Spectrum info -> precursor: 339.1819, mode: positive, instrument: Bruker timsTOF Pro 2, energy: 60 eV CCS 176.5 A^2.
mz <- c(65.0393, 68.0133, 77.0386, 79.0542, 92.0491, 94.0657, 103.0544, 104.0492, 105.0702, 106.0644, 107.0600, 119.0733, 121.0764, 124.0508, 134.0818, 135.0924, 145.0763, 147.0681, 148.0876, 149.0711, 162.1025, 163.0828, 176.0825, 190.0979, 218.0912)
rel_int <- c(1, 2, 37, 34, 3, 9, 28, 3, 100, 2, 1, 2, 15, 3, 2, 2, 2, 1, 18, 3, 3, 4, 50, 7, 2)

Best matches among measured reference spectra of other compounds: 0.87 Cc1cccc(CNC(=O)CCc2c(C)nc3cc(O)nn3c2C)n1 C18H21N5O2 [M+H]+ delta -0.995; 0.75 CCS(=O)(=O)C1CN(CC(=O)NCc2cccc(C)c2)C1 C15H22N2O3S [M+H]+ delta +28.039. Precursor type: [M+H]+. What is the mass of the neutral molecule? 338.1743. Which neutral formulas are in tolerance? C19H22N4O2 (+1.0 ppm), C11H23F5N4O2 (+1.5 ppm), C14H25F3N4S (-1.7 ppm), C14H23ClN8 (+3.6 ppm), C18H27ClN2O2 (-4.4 ppm); 39 CHNOPSFCl formulas within 10 ppm. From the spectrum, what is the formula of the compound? C19H22N4O2. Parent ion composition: C19H23N4O2+. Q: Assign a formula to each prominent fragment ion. 190.0979 C10H12N3O+; 176.0825 C9H10N3O+; 148.0876 C8H10N3+; 105.0702 C8H9+; 104.0492 C7H6N+; 103.0544 C8H7+; 79.0542 C6H7+; 77.0386 C6H5+. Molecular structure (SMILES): Cc1nc2cc(O)nn2c(C)c1CCC(=O)NC(C)c1ccccc1. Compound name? 3-{2-hydroxy-5,7-dimethylpyrazolo[1,5-a]pyrimidin-6-yl}-N-(1-phenylethyl)propanamide.
